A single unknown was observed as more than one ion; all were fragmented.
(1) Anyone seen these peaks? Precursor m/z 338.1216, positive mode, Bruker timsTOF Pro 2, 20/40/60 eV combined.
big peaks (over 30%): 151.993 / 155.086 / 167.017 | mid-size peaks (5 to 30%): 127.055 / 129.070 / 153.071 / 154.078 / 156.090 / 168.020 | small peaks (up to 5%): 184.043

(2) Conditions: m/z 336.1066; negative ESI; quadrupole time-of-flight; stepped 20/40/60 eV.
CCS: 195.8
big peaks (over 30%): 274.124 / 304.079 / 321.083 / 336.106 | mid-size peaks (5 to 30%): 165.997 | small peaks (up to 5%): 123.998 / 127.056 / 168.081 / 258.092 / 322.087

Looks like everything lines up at 337.1143 from 338.1216 as [M+H]+; 337.1139 from 336.1066 as [M-H]- neutral.
Molecular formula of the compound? C20H19NO2S. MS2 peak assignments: from the [M-H]- precursor, 321.083 C19H15NO2S-; 304.079 C19H14NOS-; 274.124 C19H16NO-; 258.092 C18H12NO-; 165.997 C7H4NO2S-. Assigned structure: CC(NC(=O)c1ccccc1S(C)=O)c1ccc2ccccc2c1. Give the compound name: 2-methanesulfinyl-N-[1-(naphthalen-2-yl)ethyl]benzamide.
